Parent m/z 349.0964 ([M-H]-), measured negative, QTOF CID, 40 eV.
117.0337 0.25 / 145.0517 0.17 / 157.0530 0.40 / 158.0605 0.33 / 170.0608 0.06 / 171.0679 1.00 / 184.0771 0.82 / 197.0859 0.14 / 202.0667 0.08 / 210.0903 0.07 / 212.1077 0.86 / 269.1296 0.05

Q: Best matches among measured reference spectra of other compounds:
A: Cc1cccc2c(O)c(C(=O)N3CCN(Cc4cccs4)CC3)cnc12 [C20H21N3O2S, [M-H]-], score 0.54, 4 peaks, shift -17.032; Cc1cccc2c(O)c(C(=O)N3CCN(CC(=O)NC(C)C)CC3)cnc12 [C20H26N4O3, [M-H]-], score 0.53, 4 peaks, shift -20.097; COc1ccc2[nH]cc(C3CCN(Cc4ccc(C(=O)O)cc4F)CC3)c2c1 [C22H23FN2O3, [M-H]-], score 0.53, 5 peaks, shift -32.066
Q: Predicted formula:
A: C17H19ClN2O4
Q: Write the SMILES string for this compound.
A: CNC(=O)C1CCC(C(=O)O)N(Cc2c(Cl)oc3ccccc23)C1
